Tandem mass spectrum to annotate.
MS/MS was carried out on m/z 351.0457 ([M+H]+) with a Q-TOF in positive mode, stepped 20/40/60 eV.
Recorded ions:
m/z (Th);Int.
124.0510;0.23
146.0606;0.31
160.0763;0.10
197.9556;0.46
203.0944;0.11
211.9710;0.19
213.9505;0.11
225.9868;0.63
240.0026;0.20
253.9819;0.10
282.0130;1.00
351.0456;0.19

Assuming [M+H]+, subtracting the adduct gives 351.0457 - 1.0073 = 350.0384 Da for the neutral.
Elemental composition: C14H15BrN4O2, +1.7 ppm, RDBE 9.
Interpretation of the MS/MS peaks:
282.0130 C12H13BrNO2+, loss of C2H3N3
240.0026 C10H11BrNO+, loss of C4H5N3O
225.9868 C9H9BrNO+, loss of C5H7N3O
211.9710 C8H7BrNO+, loss of C6H9N3O
197.9556 C7H5BrNO+, loss of C7H11N3O
146.0606 C9H8NO+, loss of C5H8BrN3O
124.0510 C5H6N3O+, loss of C9H10BrNO
Likely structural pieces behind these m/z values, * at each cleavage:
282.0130 *CCC(=O)N1CC(C)Oc2ccc(Br)cc21
225.9868 *N1CC(C)Oc2ccc(Br)cc21
211.9710 *C1CN(*)c2cc(Br)ccc2O1
146.0606 *c1ccc2c(c1)N(*)CC(C)O2
Everything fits CC1CN(C(=O)CCn2ccnn2)c2cc(Br)ccc2O1, a C14H15BrN4O2 molecule.
